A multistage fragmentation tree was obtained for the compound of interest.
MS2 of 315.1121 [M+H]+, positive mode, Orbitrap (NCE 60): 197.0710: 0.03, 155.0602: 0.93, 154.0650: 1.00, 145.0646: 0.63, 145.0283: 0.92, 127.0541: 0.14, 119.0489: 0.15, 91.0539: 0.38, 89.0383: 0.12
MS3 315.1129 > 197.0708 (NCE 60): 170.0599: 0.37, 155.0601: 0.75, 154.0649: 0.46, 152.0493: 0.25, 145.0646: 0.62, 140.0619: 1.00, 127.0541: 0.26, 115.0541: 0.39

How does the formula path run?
C20H15N2O2+ -(C8H6O)-> C12H9N2O+
1. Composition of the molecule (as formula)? C20H14N2O2
2. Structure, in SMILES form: O=C(NN=Cc1cccc2ccccc12)c1cc2ccccc2o1
